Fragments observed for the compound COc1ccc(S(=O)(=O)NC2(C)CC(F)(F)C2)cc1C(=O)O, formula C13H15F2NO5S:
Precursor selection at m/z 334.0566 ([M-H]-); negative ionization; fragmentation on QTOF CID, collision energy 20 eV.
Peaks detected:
big peaks	260.0570
mid-size peaks	184.0251	240.0508	250.0550	270.0604 [C12H13FNO3S-]	290.0675 [C12H14F2NO3S-]
small peaks	80.0513	82.9602	100.0572 [C5H7FN-]	139.9938 [C6H4O2S-]	164.0197	186.0227 [C7H8NO3S-]	220.0444
Ion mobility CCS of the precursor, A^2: 171.2
